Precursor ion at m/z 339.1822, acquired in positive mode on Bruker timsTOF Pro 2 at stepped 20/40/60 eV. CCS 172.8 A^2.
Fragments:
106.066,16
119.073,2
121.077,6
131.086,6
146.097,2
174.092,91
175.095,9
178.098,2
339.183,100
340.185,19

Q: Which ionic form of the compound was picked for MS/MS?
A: [M+H]+
Q: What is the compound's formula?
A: C19H22N4O2
Q: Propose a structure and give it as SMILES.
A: n12cncc1CC(C(=O)NCc1ccc(N3CCCC3=O)cc1)CC2
